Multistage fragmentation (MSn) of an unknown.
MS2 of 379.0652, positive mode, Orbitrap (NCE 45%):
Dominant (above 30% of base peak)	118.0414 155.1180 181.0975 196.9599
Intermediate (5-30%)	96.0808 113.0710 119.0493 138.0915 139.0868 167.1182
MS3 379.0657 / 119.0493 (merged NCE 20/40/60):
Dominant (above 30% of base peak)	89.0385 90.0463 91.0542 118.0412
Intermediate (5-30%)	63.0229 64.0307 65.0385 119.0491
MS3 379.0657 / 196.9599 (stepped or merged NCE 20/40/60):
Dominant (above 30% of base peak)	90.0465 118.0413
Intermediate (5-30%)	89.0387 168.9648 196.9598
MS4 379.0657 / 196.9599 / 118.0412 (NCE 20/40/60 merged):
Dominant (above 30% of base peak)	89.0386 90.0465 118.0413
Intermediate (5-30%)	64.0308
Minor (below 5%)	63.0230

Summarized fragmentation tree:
C17H20BrN2O3+, minus C9H13BrN2O2 gives C8H7O+
C17H20BrN2O3+, minus C9H14N2O2 gives C8H6BrO+, minus Br gives C8H6O+
Q: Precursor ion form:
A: [M+H]+
Q: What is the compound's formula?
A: C17H19BrN2O3
Q: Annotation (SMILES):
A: O=C1CC2(CCN(C(=O)C3COc4ccc(Br)cc43)CC2)CN1
